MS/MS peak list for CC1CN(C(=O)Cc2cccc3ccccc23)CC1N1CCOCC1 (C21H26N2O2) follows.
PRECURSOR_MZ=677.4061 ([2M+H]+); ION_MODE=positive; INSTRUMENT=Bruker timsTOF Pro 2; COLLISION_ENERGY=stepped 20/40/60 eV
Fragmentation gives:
above 30% of base peak: 339.2067 | 5-30%: 252.1385	84.0821	171.1485 | below 5%: 141.0705
Ion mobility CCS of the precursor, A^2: 252.1
